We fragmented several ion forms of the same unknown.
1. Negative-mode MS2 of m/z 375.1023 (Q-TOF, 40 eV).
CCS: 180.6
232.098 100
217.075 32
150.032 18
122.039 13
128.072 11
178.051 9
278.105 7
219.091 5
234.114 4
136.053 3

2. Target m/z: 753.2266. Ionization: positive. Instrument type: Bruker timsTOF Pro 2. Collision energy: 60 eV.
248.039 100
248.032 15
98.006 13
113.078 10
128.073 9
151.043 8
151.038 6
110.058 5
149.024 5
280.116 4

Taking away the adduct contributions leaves 376.1096 from 375.1023 as [M-H]-; 376.1097 from 753.2266 as [2M+H]+.
formula	C18H20N2O5S
fragments	from the [2M+H]+ precursor, 248.039 C12H10NO3S+, 151.038 C8H7O3+, 149.024 C8H5O3+, 110.058 C6H8NO+, 98.006 C4H4NS+
smiles	COc1cc(C(=O)N2CCC(C(=O)O)CC2)ccc1OCc1cscn1
